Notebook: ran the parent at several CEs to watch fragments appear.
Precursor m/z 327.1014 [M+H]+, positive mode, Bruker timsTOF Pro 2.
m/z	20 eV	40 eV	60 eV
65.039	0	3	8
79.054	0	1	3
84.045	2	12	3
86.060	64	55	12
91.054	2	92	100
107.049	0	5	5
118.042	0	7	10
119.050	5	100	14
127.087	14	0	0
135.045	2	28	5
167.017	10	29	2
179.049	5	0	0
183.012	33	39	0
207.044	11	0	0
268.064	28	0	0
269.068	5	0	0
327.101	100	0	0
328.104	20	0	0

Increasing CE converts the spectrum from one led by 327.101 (C14H19N2O5S+) to one led by 91.054 (C7H7+).
What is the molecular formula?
C14H18N2O5S
Which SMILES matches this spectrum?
CNC(=O)C1CN(S(=O)(=O)c2cccc3c2OCC3)CCO1
